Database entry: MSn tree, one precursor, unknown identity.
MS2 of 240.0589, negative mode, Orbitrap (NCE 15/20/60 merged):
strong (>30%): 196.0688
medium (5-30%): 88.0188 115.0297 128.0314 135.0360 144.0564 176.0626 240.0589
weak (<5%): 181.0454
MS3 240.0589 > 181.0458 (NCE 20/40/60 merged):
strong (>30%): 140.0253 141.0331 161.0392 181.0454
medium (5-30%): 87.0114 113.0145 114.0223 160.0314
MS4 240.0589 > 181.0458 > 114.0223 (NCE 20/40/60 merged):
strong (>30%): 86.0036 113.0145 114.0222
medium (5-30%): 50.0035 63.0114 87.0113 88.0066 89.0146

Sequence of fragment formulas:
C10H8F2N3O2- -(C2H3O2)-> C8H5F2N3- -(CH3F2N)-> C7H2N2-
adduct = [M-H]-
formula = C10H9F2N3O2
smiles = Cc1nn(CC(=O)O)c2nc(C(F)F)ccc12
